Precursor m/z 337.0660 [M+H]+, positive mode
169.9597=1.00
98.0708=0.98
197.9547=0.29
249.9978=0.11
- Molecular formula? C14H17BrN4O
- Best-matching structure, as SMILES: Cc1nc(C)n(CC(C)C(=O)Nc2ccc(Br)cc2)n1
- Which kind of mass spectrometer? Orbitrap ID-X
- Collision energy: NCE 60
